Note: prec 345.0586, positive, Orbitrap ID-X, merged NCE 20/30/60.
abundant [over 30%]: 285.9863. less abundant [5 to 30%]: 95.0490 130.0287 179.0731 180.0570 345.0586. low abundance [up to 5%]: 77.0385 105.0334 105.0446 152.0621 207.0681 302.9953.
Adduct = [M+H]+
Neutral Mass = 344.0524
Precursor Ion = C17H18BrN2O+
Fragments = 285.9863 C14H9BrNO+, 207.0681 C14H9NO+, 179.0731 C13H9N+, 130.0287 C8H4NO+, 105.0446 C6H5N2+, 105.0334 C7H5O+
Diagnostic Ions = 105.0334 = benzoyl; 77.0385 = phenyl
Formula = C17H17BrN2O
Rdbe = 10
Groups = lactam; aniline nitrogen; benzene ring; aryl bromide
Smiles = CCCN1C(=O)c2ccccc2NC1c1ccc(Br)cc1
